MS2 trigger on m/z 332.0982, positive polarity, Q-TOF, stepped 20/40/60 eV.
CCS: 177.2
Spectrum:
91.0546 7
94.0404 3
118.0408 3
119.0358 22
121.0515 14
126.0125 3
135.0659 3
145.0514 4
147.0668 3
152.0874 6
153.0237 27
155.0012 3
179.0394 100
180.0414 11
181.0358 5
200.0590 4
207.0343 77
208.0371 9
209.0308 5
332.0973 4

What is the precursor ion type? [M+H]+. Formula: C15H14FN5OS. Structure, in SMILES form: Cc1ccc(F)cc1NC(=O)C(C)Sc1ncnc2[nH]cnc12.
